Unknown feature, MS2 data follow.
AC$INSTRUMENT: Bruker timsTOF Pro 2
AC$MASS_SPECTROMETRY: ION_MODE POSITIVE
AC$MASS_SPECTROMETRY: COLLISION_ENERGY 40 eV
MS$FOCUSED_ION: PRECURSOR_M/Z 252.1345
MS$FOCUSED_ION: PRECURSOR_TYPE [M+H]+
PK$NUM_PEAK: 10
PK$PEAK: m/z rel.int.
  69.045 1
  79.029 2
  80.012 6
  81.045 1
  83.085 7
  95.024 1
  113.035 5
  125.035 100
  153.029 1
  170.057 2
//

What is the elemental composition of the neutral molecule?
C12H17N3O3
Structure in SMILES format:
C1CCCC(NC(=O)Cn2cc(C(=O)O)cn2)C1
